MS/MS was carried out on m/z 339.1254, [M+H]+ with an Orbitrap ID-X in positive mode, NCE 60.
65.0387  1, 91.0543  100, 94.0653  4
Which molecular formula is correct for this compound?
C20H19ClN2O
Major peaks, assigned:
94.0653 C6H8N+, 91.0543 C7H7+
Predicted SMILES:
Clc1cc(CNCc2cccnc2)ccc1OCc1ccccc1
